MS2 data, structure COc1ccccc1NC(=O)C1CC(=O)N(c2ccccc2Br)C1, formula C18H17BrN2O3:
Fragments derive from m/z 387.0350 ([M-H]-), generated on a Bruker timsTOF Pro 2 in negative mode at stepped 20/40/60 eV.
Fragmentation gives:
abundant (> 30 %): 204.0663. less abundant (5–30 %): 134.0246 144.0454 161.0485 176.0721. low abundance (≤ 5 %): 78.9189 107.0385.
CCS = 183.4
